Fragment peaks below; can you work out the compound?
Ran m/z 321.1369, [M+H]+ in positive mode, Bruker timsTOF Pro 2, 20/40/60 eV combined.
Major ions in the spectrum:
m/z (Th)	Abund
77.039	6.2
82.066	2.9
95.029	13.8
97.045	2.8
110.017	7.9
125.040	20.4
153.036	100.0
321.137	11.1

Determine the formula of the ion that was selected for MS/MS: C15H18FN4O3+
What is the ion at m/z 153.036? C8H6FO2+
Which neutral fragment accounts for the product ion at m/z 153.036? C7H12N4O
Candidate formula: C15H17FN4O3
Give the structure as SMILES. c1c(C(=O)N2CCC(O)(Cn3ccnn3)C2)ccc(F)c1OC
